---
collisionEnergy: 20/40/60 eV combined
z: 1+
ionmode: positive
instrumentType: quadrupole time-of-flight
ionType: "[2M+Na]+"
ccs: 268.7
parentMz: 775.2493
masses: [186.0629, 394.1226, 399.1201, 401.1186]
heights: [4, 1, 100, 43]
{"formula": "C18H21ClN4O3", "precursor_ion": "C36H42Cl2N8NaO6+"}
